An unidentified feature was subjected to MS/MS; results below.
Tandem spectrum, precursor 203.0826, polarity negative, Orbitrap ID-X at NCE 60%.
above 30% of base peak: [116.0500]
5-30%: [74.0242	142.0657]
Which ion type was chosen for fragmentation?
[M-H]-
Formula:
C11H12N2O2
Compound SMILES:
NC(Cc1c[nH]c2ccccc12)C(=O)O
Which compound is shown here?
L-tryptophan
